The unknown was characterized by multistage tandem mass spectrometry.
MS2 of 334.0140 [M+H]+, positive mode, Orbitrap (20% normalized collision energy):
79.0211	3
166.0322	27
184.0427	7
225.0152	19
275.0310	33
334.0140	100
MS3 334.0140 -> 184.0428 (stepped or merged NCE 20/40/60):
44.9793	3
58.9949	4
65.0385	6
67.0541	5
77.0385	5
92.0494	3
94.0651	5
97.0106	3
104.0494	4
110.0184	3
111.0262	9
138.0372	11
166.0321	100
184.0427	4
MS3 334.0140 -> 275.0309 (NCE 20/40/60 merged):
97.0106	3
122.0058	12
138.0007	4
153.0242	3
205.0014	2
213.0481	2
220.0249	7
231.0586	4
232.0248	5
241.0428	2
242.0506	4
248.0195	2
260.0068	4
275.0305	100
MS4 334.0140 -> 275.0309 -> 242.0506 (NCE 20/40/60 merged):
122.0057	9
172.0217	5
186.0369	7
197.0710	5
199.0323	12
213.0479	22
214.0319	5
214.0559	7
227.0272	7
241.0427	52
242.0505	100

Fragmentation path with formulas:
C14H12N3OS3+ -(CHNS)-> C13H11N2OS2+ -(HS)-> C13H10N2OS+
- Best-fit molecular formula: C14H11N3OS3
- Canonical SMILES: Cc1sc2nc3n(c(=O)c2c1C)N=C(c1cccs1)CS3
